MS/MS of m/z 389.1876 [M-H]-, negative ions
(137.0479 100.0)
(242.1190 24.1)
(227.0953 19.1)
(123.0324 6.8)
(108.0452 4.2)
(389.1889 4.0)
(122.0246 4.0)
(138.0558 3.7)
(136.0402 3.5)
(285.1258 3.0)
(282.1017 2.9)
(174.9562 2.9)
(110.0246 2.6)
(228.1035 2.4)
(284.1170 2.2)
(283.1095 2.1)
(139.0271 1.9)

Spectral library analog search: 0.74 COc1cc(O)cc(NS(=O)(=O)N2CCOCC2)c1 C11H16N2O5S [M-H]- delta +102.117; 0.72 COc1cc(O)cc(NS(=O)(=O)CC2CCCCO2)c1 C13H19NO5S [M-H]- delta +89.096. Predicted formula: C24H26N2O3. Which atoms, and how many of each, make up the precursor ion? C24H25N2O3-. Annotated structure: Cc1ccc(COc2cn(CC(=O)NCCc3ccccc3)c(C)cc2=O)cc1. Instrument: Orbitrap ID-X. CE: NCE 30%.
